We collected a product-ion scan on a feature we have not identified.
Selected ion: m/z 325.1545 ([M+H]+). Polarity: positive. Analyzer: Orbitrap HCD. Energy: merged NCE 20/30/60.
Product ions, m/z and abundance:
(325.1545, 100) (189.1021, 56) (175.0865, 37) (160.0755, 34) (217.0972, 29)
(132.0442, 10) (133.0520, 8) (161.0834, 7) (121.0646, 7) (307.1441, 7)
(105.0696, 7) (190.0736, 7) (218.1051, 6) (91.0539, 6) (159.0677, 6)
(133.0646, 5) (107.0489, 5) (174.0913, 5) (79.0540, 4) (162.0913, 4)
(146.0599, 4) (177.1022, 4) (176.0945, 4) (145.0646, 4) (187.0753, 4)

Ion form [M+H]+; neutral M computed as 325.1545 - 1.0073 = 324.1472.
Q: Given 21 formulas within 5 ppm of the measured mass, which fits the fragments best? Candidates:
C19H20N2O3 -0.5 ppm, 100%
C14H21ClN6O +2.1 ppm, 97%
C13H21N6O2P +2.7 ppm, 97%
C16H21FN2O4 -4.0 ppm, 97%
C12H17FN8O2 +4.2 ppm, 97%
Best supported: C19H20N2O3, mass error -0.5 ppm, RDBE 11.
Breaking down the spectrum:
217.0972 C12H13N2O2+, loss of C7H8O
189.1021 C11H13N2O+, loss of C8H8O2
175.0865 C10H11N2O+, loss of C9H10O2
160.0755 C10H10NO+, loss of C9H11NO2
132.0442 C8H6NO+, loss of C11H15NO2
Annotation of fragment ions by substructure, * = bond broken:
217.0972 *CC(=O)NN=C1CCOc2c(C)cccc21
175.0865 *NN=C1CCOc2c(C)cccc21
160.0755 *N=C1CCOc2c(C)cccc21
Best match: N'-(8-methyl-2,3-dihydro-4H-chromen-4-ylidene)-2-(4-methylphenoxy)acetohydrazide (C19H20N2O3), SMILES Cc1ccc(OCC(=O)NN=C2CCOc3c(C)cccc32)cc1
